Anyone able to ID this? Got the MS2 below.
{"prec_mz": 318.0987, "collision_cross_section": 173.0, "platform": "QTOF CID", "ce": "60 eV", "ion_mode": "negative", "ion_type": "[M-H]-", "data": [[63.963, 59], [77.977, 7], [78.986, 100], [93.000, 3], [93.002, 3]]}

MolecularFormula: C14H19F2NO3S
Give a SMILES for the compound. C(C)(CNC(=O)CS(=O)(=O)CCC)c1ccc(F)c(F)c1
What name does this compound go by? N-[2-(3,4-difluorophenyl)propyl]-2-(propane-1-sulfonyl)acetamide
